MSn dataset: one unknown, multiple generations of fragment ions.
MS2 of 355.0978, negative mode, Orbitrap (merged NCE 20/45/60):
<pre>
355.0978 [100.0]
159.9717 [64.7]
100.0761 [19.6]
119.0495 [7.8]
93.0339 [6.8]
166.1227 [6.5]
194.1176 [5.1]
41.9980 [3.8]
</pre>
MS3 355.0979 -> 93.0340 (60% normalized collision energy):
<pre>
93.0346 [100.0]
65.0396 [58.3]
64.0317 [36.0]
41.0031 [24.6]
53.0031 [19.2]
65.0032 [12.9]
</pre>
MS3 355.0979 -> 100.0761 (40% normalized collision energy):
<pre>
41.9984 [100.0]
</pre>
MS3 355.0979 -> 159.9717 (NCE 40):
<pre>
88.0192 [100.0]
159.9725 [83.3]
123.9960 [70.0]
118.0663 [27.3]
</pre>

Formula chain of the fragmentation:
C17H21Cl2N2O2- -(C11H16Cl2N2O)-> C6H5O-
C17H21Cl2N2O2- -(C12H11Cl2NO)-> C5H10NO-
C17H21Cl2N2O2- -(C11H17NO2)-> C6H4Cl2N-
Ionized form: [M-H]-. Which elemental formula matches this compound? C17H22Cl2N2O2. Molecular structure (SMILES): CC(C)(C)C(=O)N1CCC(C(=O)Nc2ccc(Cl)c(Cl)c2)CC1.
